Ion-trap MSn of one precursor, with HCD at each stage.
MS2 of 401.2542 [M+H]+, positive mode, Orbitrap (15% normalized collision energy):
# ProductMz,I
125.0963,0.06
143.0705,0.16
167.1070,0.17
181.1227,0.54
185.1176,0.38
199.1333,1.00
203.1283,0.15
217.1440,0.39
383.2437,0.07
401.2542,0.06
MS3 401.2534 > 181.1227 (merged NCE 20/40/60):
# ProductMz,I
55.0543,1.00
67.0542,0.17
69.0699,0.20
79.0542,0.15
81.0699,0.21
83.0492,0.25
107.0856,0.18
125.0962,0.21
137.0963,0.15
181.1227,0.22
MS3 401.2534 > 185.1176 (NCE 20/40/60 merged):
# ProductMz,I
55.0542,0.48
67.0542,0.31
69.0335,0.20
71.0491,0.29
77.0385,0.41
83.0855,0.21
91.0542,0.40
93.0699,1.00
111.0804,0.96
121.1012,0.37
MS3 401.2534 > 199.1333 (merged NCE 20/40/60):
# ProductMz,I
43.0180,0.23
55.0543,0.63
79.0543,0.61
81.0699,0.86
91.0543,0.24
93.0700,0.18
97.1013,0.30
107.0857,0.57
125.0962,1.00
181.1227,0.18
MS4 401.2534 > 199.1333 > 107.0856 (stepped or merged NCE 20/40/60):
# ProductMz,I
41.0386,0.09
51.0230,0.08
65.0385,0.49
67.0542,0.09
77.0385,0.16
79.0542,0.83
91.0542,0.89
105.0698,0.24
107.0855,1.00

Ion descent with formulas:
C21H37O7+ -(C10H20O5)-> C11H17O2+
C21H37O7+ -(C11H20O4)-> C10H17O3+
C21H37O7+ -(C10H18O4)-> C11H19O3+ -(C3H8O3)-> C8H11+
{"formula": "C21H36O7", "class": "Carboxylic acids and derivatives / Dicarboxylic acids and derivatives", "smiles": "CCC(O)CC1CCC(C(C)C(=O)OC(C)CC2CCC(C(C)C(=O)O)O2)O1", "name": "Bonactin", "reported_from": "Streptomyces griseus"}
